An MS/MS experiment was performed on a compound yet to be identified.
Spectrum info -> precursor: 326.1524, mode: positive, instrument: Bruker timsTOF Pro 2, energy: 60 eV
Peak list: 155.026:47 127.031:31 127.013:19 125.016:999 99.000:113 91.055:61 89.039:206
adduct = [M+H]+
neutral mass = 325.1445
precursor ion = C17H25ClNO3+
diagnostic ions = 125.016 = chlorobenzyl, 91.055 = benzyl/tropylium
formula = C17H24ClNO3
rdbe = 6
groups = alcohol; methoxy; tertiary amine; benzene ring; pyrrolidine; aryl chloride
smiles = C(c1cc(Cl)ccc1OC)N1CCCC1C1COCCC1O
